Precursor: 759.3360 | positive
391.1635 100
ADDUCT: [2M+Na]+
FORMULA: C21H24N2O4
INSTRUMENT: Bruker timsTOF Pro 2
COLLISION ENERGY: 20 eV
CCS: 266.8
